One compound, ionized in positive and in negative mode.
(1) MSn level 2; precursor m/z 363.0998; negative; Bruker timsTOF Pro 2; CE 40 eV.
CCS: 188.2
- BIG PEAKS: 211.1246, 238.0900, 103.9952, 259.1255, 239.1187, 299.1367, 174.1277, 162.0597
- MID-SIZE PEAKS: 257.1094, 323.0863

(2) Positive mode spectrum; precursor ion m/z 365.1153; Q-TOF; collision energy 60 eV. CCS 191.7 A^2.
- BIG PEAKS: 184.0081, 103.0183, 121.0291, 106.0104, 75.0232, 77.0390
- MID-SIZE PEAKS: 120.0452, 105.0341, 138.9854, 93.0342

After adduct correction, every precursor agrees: 364.1071 from 363.0998 as [M-H]-, 364.1080 from 365.1153 as [M+H]+.
{"formula": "C15H19F3N2O3S", "fragments": "from the [M+H]+ precursor, 184.0081 C7H6NO3S+, 106.0104 C3H2F2NO+, 103.0183 C7H3O+, 77.0390 C6H5+, 75.0232 C6H3+", "smiles": "O=C(NCC(F)(F)F)c1ccc(S(=O)(=O)NC2CCCCC2)cc1"}
